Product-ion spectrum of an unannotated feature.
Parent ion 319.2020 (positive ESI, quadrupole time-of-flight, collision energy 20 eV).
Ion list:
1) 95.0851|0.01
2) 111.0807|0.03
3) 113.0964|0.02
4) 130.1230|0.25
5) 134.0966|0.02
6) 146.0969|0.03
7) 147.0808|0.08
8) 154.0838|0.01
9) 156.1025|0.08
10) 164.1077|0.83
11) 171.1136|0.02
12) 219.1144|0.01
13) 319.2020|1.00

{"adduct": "[M+H]+", "neutral_mass": "318.1943", "fragments": "164.1077 C10H14NO+; 156.1025 C8H14NO2+; 130.1230 C7H16NO+", "formula": "C18H26N2O3", "groups": "urea, benzene ring", "smiles": "O1CCCCC1CCNC(=O)NC1CCOC1c1ccccc1"}
